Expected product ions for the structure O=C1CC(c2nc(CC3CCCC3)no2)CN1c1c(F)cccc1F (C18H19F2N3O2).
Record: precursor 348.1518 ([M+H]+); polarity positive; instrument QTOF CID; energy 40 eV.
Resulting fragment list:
> (207.113, 8)
> (196.057, 46)
> (179.118, 39)
> (168.062, 14)
> (142.047, 71)
> (140.031, 25)
> (137.107, 4)
> (126.092, 25)
> (125.108, 100)
> (108.081, 7)
> (100.040, 6)
> (84.081, 4)
> (67.054, 4)
